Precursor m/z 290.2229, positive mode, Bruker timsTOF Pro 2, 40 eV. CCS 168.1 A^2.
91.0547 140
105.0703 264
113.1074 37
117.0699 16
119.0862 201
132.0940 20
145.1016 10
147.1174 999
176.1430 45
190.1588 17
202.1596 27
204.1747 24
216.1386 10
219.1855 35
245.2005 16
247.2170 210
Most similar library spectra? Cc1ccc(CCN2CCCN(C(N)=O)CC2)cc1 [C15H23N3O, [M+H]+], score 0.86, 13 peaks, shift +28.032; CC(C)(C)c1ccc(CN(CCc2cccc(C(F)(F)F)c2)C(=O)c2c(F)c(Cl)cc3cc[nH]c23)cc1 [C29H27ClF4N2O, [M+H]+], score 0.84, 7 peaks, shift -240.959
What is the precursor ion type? [M+H]+
Monoisotopic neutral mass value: 289.2154
Formula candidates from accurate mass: C17H27N3O (+0.7 ppm), C14H28FN3O2 (-3.2 ppm), C15H32NO2P (-5.0 ppm), C16H32ClNO (-5.6 ppm), C10H24FN9 (+6.1 ppm)
Provide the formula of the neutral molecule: C17H27N3O
Fragment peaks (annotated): 247.2170 C16H27N2+; 147.1174 C11H15+; 105.0703 C8H9+
Rings/DBs: 6
Candidate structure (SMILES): CC(C)c1ccc(CCN2CCCN(C(N)=O)CC2)cc1
Give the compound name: 4-{2-[4-(propan-2-yl)phenyl]ethyl}-1,4-diazepane-1-carboxamide
